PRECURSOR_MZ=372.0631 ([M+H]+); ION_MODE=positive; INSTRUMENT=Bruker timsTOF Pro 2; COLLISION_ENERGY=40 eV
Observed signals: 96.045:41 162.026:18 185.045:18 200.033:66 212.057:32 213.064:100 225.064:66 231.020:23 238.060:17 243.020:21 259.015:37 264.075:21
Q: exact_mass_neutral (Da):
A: 371.0551
Q: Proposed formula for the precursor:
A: C15H13F3N3O3S+
Q: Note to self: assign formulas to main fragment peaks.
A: 259.015 C10H6F3N2OS+; 213.064 C10H8F3N2+
Q: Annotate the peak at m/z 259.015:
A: C10H6F3N2OS+
Q: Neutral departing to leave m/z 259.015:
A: C5H7NO2
Q: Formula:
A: C15H12F3N3O3S
Q: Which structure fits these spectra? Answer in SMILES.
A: c1cc(-n2ccnc2S(=O)(=O)Cc2cc(C)on2)ccc1C(F)(F)F
